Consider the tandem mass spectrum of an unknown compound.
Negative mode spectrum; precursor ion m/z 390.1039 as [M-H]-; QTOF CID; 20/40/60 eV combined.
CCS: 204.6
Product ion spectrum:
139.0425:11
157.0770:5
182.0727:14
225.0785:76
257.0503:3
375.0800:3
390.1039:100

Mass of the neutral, [M-H]- basis: 390.1039 + 1.0073 = 391.1112 Da
Of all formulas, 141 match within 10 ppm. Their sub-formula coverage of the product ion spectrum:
C15H20F3N5S2 -0.1 ppm, 100%
C15H12F3N9O -1.3 ppm, 100%
C21H23Cl2NO2 +1.5 ppm, 100%
C18H11F2N9 +1.6 ppm, 100%
C20H17N5O2S +2.3 ppm, 100%
Fragment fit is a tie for C20H17N5O2S and C18H11F2N9. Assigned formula C20H17N5O2S (+2.3 ppm, RDBE 15).
Going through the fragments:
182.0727 C11H8N3-, loss of C9H8N2O2S
157.0770 C10H9N2-, loss of C10H7N3O2S
139.0425 C10H5N-, loss of C10H11N4O2S
For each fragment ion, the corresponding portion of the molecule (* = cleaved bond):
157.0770 *c1cn(C)nc1-c1ccccc1
Structure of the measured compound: N-[3-(4-methoxyphenyl)-1,2,4-thiadiazol-5-yl]-1-methyl-3-phenyl-1H-pyrazole-4-carboxamide, C20H17N5O2S, COc1ccc(-c2nsc(NC(=O)c3cn(C)nc3-c3ccccc3)n2)cc1.
